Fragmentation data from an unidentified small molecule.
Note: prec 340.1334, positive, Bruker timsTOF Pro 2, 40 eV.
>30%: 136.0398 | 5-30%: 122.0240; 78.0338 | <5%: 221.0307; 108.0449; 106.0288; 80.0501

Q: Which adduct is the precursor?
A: [M+H]+
Q: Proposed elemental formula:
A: C15H21N3O4S
Q: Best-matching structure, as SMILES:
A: COc1ncccc1C(=O)N1CC(S(=O)(=O)NC2CCCC2)C1
Q: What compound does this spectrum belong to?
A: N-cyclopentyl-1-(2-methoxypyridine-3-carbonyl)azetidine-3-sulfonamide
